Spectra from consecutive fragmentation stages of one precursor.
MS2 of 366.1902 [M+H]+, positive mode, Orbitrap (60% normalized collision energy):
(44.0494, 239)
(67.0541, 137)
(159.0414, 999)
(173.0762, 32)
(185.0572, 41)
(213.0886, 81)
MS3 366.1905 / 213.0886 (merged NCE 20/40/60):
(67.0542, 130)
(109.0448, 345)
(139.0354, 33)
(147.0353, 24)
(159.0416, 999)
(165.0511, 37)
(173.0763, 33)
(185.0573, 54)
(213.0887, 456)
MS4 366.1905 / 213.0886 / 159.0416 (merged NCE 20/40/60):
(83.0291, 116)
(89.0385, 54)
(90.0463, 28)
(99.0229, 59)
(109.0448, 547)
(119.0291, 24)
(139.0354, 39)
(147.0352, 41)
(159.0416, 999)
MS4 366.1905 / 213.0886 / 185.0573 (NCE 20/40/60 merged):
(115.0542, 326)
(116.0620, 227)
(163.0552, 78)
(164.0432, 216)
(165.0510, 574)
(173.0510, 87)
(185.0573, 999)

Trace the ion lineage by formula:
C18H23F3N5+, minus C6H11N5 gives C12H12F3+, minus C4H6 gives C8H6F3+
C18H23F3N5+, minus C6H11N5 gives C12H12F3+, minus C2H4 gives C10H8F3+
Formula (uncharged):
C18H22F3N5
What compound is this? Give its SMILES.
CC(NC1CCCC1c1cccc(C(F)(F)F)c1)c1nnnn1C1CC1
